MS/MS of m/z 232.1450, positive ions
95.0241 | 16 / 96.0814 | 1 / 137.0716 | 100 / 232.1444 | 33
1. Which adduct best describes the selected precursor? [M+H-H2O]+
2. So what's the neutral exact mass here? 249.1477
3. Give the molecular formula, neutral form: C13H19N3O2
4. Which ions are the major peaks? 137.0716 C7H9N2O+, 95.0241 C4H3N2O+
5. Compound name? 5-[1-(propan-2-yl)-1H-pyrazole-3-carbonyl]-5-azaspiro[2.4]heptan-7-ol
6. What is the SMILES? CC(C)n1ccc(C(=O)N2CC(O)C3(CC3)C2)n1
7. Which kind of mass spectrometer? Bruker timsTOF Pro 2
8. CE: 20 eV
9. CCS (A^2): 151.4
